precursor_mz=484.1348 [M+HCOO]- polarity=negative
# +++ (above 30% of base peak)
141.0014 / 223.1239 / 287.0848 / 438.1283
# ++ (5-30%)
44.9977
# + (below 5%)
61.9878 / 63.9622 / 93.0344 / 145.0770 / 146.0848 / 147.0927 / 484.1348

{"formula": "C23H22FN3O3S", "precursor_ion": "C24H23FN3O5S-", "rdbe": "14", "smiles": "O=C(NCc1ccc(F)cc1)Nc1ccc2c(c1)N(S(=O)(=O)c1ccccc1)CCC2", "instrument": "Orbitrap ID-X", "collision_energy": "NCE 15/20/60 merged"}
